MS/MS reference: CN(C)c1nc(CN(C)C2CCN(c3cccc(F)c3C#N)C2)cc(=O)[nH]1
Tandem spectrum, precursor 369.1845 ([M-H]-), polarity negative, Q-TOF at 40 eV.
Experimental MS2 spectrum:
(107.025, 0.026) = C5H3N2O-
(135.037, 0.374) = C7H4FN2-
(136.050, 0.057) = C6H6N3O-
(151.075, 1.000)
(179.093, 0.072) = C8H11N4O-
(181.110, 0.388) = C8H13N4O-
(221.141, 0.373) = C11H17N4O-
(369.186, 0.249) = C19H22FN6O-
